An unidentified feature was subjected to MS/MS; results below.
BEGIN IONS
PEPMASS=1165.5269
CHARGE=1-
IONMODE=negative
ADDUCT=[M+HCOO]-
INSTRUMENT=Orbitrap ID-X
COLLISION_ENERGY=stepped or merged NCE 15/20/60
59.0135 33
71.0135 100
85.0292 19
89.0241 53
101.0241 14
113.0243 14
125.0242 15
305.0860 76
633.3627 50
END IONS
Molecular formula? C53H84O25
Detected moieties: carboxylic acid, ester, alcohol, glycoside
Resolved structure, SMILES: CC1(C)CCC2(C(=O)OC3OC(COC4OC(CO)C(O)C(O)C4O)C(O)C(OC4OC(CO)C(O)C(O)C4O)C3O)C(O)CC3(C)C(=CCC4C5(C)CCC(OC6OCC(O)C(O)C6O)C(C)(C(=O)O)C5CCC43C)C2C1
What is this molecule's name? Saponarioside G
